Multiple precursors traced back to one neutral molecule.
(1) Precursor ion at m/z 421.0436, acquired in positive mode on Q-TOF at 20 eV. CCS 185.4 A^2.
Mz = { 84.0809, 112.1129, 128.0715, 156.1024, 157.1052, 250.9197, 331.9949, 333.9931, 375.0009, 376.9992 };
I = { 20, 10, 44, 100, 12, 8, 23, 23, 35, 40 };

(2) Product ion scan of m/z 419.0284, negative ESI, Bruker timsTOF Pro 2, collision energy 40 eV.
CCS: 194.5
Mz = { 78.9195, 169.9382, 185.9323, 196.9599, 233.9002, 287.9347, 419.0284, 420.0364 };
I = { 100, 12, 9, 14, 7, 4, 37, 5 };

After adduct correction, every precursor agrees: 420.0363 from 421.0436 as [M+H]+; 420.0357 from 419.0284 as [M-H]-.
{"formula": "C15H21BrN2O5S", "fragments": "from the [M+H]+ precursor, 375.0009 C13H16BrN2O4S+; 331.9949 C12H15BrNO3S+; 156.1024 C8H14NO2+; 128.0715 C6H10NO2+; 84.0809 C5H10N+", "smiles": "O(CC)C(=O)N1CCC(NS(=O)(=O)c2ccc(OC)c(Br)c2)CC1"}
